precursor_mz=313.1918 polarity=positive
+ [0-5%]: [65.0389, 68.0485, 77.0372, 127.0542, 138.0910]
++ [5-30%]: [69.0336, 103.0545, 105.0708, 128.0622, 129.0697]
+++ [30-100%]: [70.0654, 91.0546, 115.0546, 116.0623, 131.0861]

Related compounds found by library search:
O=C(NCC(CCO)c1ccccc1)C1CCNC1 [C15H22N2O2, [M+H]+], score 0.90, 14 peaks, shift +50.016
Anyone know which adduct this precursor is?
[M+H]+
What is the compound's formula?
C19H24N2O2
Give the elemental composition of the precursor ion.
C19H25N2O2+
Annotate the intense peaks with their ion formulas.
131.0861 C10H11+; 116.0623 C9H8+; 115.0546 C9H7+; 91.0546 C7H7+; 70.0654 C4H8N+
Proposed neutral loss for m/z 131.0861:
C9H14N2O2
Which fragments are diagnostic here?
91.0546 = benzyl/tropylium; 77.0372 = phenyl; 70.0654 = pyrrolinium (proline/pyrrolidine immonium)
What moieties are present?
amide; benzene ring; pyrrolidine
2D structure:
O=C(NCc1ccc(C2CC2)cc1)C1CCCN1C(=O)C1CC1
Which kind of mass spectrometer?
Bruker timsTOF Pro 2
Which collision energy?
60 eV
CCS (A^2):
184.0
